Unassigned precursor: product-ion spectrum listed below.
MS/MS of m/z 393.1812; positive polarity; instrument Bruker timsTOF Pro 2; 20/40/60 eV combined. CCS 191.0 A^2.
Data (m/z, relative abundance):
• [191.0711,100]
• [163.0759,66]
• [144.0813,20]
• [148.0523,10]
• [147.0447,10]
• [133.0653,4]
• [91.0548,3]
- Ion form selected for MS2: [M+H]+
- Enter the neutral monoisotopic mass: 392.1736
- Exercise: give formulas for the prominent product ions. 191.0711 C11H11O3+; 163.0759 C10H11O2+; 144.0813 C10H10N+
- Suggest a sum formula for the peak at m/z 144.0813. C10H10N+
- Precursor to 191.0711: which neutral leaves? C12H14N2O
- What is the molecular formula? C23H24N2O4
- Hydrogen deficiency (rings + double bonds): 13
- Suggested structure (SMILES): COC(=O)C(NC(=O)CC(C)c1c[nH]c2ccccc12)c1ccc2c(c1)CCO2
- Can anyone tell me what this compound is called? methyl 2-(2,3-dihydro-1-benzofuran-5-yl)-2-[3-(1H-indol-3-yl)butanamido]acetate
